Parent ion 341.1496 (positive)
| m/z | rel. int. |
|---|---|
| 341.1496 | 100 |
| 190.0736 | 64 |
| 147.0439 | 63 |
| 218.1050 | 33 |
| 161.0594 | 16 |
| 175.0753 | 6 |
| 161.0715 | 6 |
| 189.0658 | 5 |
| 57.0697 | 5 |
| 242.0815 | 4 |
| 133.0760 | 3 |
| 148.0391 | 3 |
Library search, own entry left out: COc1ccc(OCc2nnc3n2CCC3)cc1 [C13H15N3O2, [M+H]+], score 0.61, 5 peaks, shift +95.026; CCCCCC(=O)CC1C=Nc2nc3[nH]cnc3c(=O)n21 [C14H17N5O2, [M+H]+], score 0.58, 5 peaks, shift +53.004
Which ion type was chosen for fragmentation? [M+H]+
So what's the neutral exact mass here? 340.1423
Formula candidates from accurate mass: C19H20N2O4 (0.0 ppm), C14H29ClN2OS2 (+3.9 ppm), C15H27F2O2PS (-4.2 ppm), C17H25O5P (-4.8 ppm); 30 CHNOPSFCl formulas within 5 ppm
What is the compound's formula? C19H20N2O4
State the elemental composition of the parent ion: C19H21N2O4+
Any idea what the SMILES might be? CCOc1ccc(-c2n[nH]c(C)c2Oc2cccc(OC)c2)c(O)c1
MS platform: Orbitrap ID-X
CE: stepped or merged NCE 20/45/60
